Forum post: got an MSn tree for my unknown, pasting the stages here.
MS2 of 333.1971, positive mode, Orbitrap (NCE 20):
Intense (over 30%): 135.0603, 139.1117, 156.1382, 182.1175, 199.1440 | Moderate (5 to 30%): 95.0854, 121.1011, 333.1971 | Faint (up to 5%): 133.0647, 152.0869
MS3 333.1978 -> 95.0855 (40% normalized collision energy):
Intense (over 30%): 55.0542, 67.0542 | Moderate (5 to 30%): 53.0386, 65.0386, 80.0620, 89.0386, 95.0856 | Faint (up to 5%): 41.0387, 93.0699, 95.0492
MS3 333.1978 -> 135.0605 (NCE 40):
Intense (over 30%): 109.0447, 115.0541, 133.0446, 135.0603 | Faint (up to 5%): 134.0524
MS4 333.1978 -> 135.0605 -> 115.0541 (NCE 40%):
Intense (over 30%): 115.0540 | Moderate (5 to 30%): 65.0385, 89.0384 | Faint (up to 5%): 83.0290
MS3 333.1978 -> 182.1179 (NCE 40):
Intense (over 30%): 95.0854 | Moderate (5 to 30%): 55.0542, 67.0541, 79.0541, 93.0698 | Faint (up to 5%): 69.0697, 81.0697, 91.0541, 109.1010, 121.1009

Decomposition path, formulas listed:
C19H26FN2O2+ -(C12H15FN2O2)-> C7H11+
C19H26FN2O2+ -(C10H18N2O2)-> C9H8F+ -(FH)-> C9H7+
C19H26FN2O2+ -(C9H10FN)-> C10H16NO2+
1. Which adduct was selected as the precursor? [M+H]+
2. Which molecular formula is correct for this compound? C19H25FN2O2
3. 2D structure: O=C(NC1CCc2c(F)cccc21)NC1CCCC12CCOCC2
